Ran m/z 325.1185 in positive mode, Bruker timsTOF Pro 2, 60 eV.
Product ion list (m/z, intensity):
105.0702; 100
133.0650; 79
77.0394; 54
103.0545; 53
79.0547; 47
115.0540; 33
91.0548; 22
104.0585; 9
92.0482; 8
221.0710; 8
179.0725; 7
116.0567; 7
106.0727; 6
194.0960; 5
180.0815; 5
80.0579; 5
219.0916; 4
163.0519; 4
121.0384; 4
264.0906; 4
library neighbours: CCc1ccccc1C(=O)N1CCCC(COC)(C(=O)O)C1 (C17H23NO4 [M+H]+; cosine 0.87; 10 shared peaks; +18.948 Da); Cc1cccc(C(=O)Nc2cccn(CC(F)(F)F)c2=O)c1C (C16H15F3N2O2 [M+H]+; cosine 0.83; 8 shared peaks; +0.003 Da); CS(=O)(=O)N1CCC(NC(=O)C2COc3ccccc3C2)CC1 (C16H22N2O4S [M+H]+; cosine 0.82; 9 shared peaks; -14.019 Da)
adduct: [M+H]+
neutral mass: 324.1110
formula: C18H16N2O4
diagnostic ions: 91.0548 = benzyl/tropylium, 77.0394 = phenyl
smiles: Cn1c(=O)oc2cc(NC(=O)C3OCCc4ccccc43)ccc21
